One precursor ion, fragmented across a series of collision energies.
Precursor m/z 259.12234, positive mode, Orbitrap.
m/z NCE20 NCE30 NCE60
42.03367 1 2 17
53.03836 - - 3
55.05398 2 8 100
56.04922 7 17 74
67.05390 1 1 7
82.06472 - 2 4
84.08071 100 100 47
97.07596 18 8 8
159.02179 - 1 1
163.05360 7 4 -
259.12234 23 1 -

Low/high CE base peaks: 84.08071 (C5H10N+) / 55.05398 (C4H7+).
ADDUCT	[M+H]+
FRAGMENTS	97.07596 C5H9N2+; 84.08071 C5H10N+; 56.04922 C3H6N+; 55.05398 C4H7+; 42.03367 C2H4N+
FORMULA	C10H18N4O2S
SMILES	Cc1c(S(=O)(=O)NC2CCNCC2)cnn1C
